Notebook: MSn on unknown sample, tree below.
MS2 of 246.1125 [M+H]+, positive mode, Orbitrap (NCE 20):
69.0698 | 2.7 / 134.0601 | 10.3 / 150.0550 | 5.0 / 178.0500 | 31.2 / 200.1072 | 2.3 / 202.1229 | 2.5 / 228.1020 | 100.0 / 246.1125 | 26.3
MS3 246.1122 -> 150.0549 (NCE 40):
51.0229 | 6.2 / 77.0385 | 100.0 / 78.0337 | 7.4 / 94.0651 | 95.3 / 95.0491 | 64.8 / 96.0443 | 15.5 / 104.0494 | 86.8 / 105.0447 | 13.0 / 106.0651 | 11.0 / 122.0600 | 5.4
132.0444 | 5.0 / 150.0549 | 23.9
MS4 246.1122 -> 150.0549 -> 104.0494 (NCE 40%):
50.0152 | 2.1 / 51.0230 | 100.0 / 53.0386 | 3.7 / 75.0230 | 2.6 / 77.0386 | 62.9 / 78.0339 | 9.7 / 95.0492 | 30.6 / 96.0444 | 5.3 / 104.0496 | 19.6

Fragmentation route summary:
C14H16NO3+ -(C6H8O)-> C8H8NO2+ -(CH2O2)-> C7H6N+
Q: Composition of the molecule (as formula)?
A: C14H15NO3
Q: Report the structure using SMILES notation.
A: c1(C)ccc(NC(=O)C2CC=CC2)cc1C(=O)O
